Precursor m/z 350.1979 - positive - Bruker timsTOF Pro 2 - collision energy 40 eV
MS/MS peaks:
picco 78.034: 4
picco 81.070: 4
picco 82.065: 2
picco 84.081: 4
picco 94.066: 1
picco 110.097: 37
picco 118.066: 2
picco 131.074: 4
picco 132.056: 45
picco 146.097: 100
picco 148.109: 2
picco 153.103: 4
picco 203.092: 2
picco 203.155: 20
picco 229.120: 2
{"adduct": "[M+H]+", "neutral_mass": "349.1903", "precursor_ion": "C20H24N5O+", "fragments": "203.155 C13H19N2+, 146.097 C10H12N+, 132.056 C7H6N3+, 110.097 C7H12N+, 81.070 C6H9+", "diagnostic_ions": "84.081 = tetrahydropyridinium (piperidine type)", "formula": "C20H23N5O", "rdbe": "12", "groups": "tertiary amine, aniline nitrogen, benzene ring, pyridine, piperidine", "smiles": "CC(c1nc(-c2cccnc2)no1)N1CCC(Nc2ccccc2)CC1"}
